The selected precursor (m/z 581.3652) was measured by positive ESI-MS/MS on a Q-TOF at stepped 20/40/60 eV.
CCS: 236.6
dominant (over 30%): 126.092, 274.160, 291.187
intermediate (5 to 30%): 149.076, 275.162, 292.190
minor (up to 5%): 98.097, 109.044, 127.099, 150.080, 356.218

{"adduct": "[2M+H]+", "formula": "C17H23FN2O", "fragments": "291.187 C17H24FN2O+, 274.160 C17H21FNO+, 126.092 C7H12NO+", "groups": "lactam, secondary amine, benzene ring, aryl fluoride", "smiles": "CC1(C)NC(=O)CCC1NC1CC(c2cccc(F)c2)C1"}
